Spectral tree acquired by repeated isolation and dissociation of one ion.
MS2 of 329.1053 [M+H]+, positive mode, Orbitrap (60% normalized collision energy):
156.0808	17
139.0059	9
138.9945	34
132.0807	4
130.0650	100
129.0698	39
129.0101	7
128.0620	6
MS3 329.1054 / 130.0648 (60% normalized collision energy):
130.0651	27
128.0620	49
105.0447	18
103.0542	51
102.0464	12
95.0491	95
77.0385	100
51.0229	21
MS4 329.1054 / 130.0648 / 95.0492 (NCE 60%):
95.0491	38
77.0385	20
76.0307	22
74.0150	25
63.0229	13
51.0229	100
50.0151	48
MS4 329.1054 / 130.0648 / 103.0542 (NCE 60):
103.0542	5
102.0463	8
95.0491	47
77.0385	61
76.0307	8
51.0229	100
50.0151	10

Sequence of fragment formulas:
C18H18ClN2O2+, minus C9H10ClNO2 gives C9H8N+, minus CHN gives C8H7+
Neutral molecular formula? C18H17ClN2O2. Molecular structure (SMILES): O=C(NC(CO)Cc1c[nH]c2ccccc12)c1ccc(Cl)cc1.
